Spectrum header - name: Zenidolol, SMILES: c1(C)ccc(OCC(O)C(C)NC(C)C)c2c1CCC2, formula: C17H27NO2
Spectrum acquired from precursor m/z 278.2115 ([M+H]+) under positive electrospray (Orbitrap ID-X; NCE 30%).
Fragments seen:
60.0807:132 <C3H10N+>; 72.0806:290 <C4H10N+>; 86.0963:299 <C5H12N+>; 88.0756:88 <C4H10NO+>; 112.1121:216 <C7H14N+>; 130.1226:679 <C7H16NO+>; 131.0856:84 <C10H11+>; 145.1011:113 <C11H13+>; 161.0961:380 <C11H13O+>; 173.1326:233 <C13H17+>; 201.1273:999 <C14H17O+>; 278.2115:739 <C17H28NO2+>
